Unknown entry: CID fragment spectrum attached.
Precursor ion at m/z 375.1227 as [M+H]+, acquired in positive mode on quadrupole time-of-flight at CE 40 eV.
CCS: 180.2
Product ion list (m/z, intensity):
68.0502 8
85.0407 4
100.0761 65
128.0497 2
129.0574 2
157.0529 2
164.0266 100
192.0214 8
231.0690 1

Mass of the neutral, [M+H]+ basis: 375.1227 - 1.0073 = 374.1154 Da
Mass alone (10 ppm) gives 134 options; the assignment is C18H19ClN4O3, error +2.3 ppm, RDBE 11.
Peak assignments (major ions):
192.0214 C10H7ClNO+, loss of C8H13N3O2
164.0266 C9H7ClN+, loss of C9H13N3O3
100.0761 C5H10NO+, loss of C13H10ClN3O2
85.0407 C3H5N2O+, loss of C15H15ClN2O2
68.0502 C4H6N+, loss of C14H14ClN3O3
Answer: 2-(5-chloro-1H-indol-3-yl)-1-[(2R,4S)-4-methoxy-2-(5-methyl-1,3,4-oxadiazol-2-yl)pyrrolidin-1-yl]ethan-1-one; C18H19ClN4O3; COC1CC(c2nnc(C)o2)N(C(=O)Cc2c[nH]c3ccc(Cl)cc23)C1
